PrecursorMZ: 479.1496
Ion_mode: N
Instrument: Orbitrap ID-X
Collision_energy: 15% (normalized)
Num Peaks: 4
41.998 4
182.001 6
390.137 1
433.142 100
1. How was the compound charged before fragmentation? [M+HCOO]-
2. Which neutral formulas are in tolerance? C13H28ClFN6O5S (-0.1 ppm), C21H24ClFN4O3 (-1.6 ppm), C18H27FN2O7S (-2.1 ppm), C21H27Cl2F3N2 (+2.4 ppm), C12H31N6O5PS2 (-4.8 ppm); 108 CHNOPSFCl formulas within 5 ppm
3. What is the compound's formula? C21H24ClFN4O3
4. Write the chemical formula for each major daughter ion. 182.001 C8H5ClNO2-, 41.998 CNO-
5. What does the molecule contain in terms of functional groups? amide, tertiary amine, urea, benzene ring, piperazine, aryl fluoride, aryl chloride
6. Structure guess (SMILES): CC1CN(Cc2ccc(F)cc2)CCN1C(=O)COc1ccc(Cl)cc1NC(N)=O
